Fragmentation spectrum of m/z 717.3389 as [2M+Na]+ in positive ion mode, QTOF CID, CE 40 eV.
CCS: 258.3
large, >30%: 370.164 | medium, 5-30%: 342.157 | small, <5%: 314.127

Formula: C20H21N5O
Smiles: O=C(c1cccc2cccnc12)N1CCCC1Cn1cc(C2CC2)nn1
